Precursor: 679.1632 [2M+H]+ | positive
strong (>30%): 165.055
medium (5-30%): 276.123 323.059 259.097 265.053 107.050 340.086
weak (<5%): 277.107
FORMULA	C15H17NO6S
FRAGMENTS	323.059 C15H15O6S+; 265.053 C13H13O4S+; 165.055 C9H9O3+
GROUPS	carboxylic acid, sulfonamide, benzene ring, furan
SMILES	Cc1cc(S(=O)(=O)NCc2cccc(OCC(=O)O)c2)c(C)o1
INSTRUMENT	Bruker timsTOF Pro 2
COLLISION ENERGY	stepped 20/40/60 eV
CCS	235.7
